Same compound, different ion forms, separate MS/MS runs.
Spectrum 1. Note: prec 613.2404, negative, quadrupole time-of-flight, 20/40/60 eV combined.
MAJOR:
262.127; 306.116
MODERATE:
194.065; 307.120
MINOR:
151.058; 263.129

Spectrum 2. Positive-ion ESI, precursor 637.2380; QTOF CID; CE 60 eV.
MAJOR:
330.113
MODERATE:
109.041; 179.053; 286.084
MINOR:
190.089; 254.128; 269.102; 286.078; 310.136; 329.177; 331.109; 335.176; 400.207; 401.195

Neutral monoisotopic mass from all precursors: 307.1238 from 613.2404 as [2M-H]-, 307.1244 from 637.2380 as [2M+Na]+.
Formula	C16H21NO3S
Fragments	from the [2M+Na]+ precursor, 330.113 C16H21NNaO3S+, 179.053 C10H11OS+
Smiles	CCSCc1ccc(C(=O)N2CCC(C)(C(=O)O)C2)cc1
